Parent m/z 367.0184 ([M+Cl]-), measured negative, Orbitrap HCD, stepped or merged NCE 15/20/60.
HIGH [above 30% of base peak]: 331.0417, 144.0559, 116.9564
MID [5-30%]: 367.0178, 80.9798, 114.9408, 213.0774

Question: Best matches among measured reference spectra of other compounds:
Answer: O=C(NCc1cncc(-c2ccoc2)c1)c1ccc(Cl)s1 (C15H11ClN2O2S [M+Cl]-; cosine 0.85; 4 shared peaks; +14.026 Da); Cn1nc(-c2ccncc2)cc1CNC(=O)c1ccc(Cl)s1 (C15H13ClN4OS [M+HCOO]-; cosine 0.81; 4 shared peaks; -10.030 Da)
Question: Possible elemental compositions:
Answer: C18H11F3OS (+2.2 ppm), C15H13ClN4OS (-2.6 ppm), C8H12F4N6S2 (-3.3 ppm); 51 CHNOPSFCl formulas within 5 ppm
Question: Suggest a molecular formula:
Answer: C15H13ClN4OS
Question: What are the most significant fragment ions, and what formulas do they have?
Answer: 331.0417 C15H12ClN4OS-, 213.0774 C11H9N4O-, 144.0559 C8H6N3-, 116.9564 C4H2ClS-, 114.9408 C4ClS-, 80.9798 C4HS-
Question: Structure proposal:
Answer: c1cc(Cl)sc1C(=O)NCCn1ccc(-c2ccncc2)n1
